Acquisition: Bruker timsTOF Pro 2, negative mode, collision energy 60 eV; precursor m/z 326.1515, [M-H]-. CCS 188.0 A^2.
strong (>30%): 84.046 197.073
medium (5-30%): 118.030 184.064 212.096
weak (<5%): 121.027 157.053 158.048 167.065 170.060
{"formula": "C18H21N3O3", "smiles": "CCCC(NC(=O)C1CC1)c1nc(-c2ccc3c(c2)OCO3)c[nH]1"}
